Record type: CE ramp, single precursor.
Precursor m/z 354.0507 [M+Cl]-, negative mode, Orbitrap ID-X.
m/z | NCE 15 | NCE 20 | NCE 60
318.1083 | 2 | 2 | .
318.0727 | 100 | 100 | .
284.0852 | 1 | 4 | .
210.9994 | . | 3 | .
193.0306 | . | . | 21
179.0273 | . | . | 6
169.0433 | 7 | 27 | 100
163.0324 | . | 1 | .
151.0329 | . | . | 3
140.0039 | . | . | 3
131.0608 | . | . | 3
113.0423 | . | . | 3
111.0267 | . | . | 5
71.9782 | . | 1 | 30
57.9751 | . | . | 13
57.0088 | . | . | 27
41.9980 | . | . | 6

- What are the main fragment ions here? 318.0727 C15H16N3OS2-, 71.9782 CN2S-, 57.9751 CNS-, 57.0088 CHN2O-
- What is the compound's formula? C15H17N3OS2
- Candidate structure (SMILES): CCc1cc(C(=O)NNC(=S)NCc2ccccc2)cs1
